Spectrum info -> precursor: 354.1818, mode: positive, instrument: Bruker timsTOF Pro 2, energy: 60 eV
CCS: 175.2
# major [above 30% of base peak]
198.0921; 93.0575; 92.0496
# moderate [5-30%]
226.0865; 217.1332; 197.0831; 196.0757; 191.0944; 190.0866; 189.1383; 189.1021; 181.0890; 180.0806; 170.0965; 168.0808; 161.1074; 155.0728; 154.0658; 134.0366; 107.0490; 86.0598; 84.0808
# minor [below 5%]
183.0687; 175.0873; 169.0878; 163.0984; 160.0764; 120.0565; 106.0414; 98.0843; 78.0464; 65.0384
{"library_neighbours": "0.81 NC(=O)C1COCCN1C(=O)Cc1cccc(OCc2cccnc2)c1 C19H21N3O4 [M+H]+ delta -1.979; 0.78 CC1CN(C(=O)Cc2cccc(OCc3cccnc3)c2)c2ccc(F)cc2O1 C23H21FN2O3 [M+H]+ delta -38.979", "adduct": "[M+H]+", "candidate_formulas": "C20H23N3O3 (+1.6 ppm), C17H30ClF2NS (-2.9 ppm), C19H28ClNO3 (-3.5 ppm); 48 CHNOPSFCl formulas within 10 ppm", "formula": "C20H23N3O3", "rdbe": "11", "groups": "amide; lactam; benzene ring; pyridine", "smiles": "CC1C(=O)NCCCN1C(=O)Cc1cccc(OCc2cccnc2)c1"}
